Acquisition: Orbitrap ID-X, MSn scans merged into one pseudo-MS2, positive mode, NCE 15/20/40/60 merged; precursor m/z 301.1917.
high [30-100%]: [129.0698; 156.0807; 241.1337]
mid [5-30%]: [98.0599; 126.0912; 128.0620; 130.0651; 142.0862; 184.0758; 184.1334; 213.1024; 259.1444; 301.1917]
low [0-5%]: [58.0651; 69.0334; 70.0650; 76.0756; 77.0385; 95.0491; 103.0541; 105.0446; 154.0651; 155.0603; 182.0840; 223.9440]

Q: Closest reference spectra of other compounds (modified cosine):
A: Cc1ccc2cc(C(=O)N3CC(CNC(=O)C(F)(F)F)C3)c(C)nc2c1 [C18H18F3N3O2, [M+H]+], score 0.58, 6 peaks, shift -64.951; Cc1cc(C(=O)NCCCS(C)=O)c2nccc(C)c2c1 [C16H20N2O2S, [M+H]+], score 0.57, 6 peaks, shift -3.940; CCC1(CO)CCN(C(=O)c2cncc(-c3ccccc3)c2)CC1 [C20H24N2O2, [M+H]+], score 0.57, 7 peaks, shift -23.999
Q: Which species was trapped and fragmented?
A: [M+H]+
Q: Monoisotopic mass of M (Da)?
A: 300.1838
Q: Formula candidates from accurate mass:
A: C18H24N2O2 (+2.2 ppm), C8H25FN8OS (-3.9 ppm), C17H29ClO2 (-3.9 ppm); 11 CHNOPSFCl formulas within 5 ppm
Q: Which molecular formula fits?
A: C18H24N2O2
Q: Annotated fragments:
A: 241.1337 C15H17N2O+; 156.0807 C11H10N+; 129.0698 C10H9+
Q: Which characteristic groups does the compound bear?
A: lactam; benzene ring; indole
Q: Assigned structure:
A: CC(C)OCCCN1C(=O)CCC1c1c[nH]c2ccccc12
